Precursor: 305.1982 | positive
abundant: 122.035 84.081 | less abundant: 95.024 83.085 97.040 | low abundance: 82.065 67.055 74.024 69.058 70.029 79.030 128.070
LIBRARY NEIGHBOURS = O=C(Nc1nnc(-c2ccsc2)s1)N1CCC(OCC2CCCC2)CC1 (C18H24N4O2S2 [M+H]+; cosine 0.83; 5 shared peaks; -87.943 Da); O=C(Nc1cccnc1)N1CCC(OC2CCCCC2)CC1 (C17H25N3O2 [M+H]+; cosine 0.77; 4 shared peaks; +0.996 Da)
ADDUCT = [M+H]+
CANDIDATE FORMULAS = C9H24N10S (+1.0 ppm), C16H24N4O2 (+3.3 ppm), C21H24N2 (-9.9 ppm); 14 CHNOPSFCl formulas within 10 ppm
FORMULA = C16H24N4O2
PRECURSOR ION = C16H25N4O2+
FRAGMENTS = 122.035 C5H4N3O+, 97.040 C4H5N2O+, 84.081 C5H10N+, 83.085 C6H11+, 82.065 C5H8N+
GROUPS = urea, piperidine, pyrimidine
SMILES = O=C(Nc1ccncn1)N1CCC(OCC2CCCC2)CC1
NAME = 4-(cyclopentylmethoxy)-N-(pyrimidin-4-yl)piperidine-1-carboxamide
INSTRUMENT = Bruker timsTOF Pro 2
COLLISION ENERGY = 60 eV
CCS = 186.6
